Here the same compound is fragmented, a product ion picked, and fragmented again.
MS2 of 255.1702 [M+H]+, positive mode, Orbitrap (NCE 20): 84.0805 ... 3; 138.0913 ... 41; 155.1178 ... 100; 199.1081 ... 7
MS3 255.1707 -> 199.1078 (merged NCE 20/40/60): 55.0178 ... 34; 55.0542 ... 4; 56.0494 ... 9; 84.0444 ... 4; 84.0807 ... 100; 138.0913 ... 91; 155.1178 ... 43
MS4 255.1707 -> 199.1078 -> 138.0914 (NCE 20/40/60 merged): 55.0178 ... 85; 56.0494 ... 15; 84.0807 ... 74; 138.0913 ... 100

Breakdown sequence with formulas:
C13H23N2O3+ -(C4H8)-> C9H15N2O3+ -(CH3NO2)-> C8H12NO+
FORMULA	C13H22N2O3
SMILES	C=CC(=O)N1CCCC(NC(=O)OC(C)(C)C)C1
